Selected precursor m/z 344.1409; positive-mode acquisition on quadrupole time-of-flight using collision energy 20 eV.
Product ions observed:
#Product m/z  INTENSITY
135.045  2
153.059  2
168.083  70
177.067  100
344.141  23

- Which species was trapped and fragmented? [M+H]+
- Assign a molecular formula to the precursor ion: C18H19FN3O3+
- Which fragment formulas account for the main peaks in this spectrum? 168.083 C9H11FNO+
- Neutral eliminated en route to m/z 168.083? C9H8N2O2
- Elemental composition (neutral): C18H18FN3O3
- Notes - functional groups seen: methoxy; aniline nitrogen; benzene ring; aryl fluoride
- Annotated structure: CCOc1cc(F)ccc1NCc1nnc(-c2ccccc2OC)o1
